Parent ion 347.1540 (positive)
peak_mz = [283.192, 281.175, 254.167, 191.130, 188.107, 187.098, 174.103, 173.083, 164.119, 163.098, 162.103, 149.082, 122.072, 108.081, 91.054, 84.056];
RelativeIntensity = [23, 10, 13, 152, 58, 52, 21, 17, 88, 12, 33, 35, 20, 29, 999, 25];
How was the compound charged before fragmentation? [M+H]+. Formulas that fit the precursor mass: C25H18N2 (-0.8 ppm), C17H22N4O2S (+1.1 ppm), C14H20F2N4O4 (+4.2 ppm), C21H24ClFO (-9.4 ppm), C12H20ClFN8O (+10.0 ppm); 68 CHNOPSFCl formulas within 10 ppm. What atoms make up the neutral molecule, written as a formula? C17H22N4O2S. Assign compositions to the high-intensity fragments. 191.130 C10H15N4+; 164.119 C9H14N3+; 162.103 C9H12N3+; 149.082 C7H9N4+; 91.054 C7H7+. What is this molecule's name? 5-[(3S,4S)-4-cyclopropyl-1-phenylmethanesulfonylpyrrolidin-3-yl]-3-methyl-1H-1,2,4-triazole. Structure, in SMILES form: Cc1n[nH]c(C2CN(S(=O)(=O)Cc3ccccc3)CC2C2CC2)n1. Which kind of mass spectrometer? Bruker timsTOF Pro 2. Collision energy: 40 eV. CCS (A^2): 180.8.
